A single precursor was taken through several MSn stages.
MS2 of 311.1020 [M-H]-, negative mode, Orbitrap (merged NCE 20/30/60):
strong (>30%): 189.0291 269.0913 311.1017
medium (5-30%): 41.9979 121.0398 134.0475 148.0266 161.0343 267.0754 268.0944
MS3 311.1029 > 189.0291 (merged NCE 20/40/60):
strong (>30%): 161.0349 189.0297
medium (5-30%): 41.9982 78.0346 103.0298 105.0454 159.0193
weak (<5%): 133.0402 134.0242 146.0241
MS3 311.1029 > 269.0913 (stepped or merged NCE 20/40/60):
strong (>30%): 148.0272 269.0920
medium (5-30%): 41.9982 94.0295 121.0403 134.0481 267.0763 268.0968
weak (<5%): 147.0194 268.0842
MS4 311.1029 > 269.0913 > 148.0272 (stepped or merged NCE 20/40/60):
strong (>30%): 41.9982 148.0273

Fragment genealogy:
C17H15N2O4- -(C8H10O)-> C9H5N2O3-
C17H15N2O4- -(C2H2O)-> C15H13N2O3- -(C8H9O)-> C7H4N2O2-
1. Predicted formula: C17H16N2O4
2. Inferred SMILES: Cc1cccc(C(=O)Nc2ccc3c(c2)NC(=O)CO3)c1OC
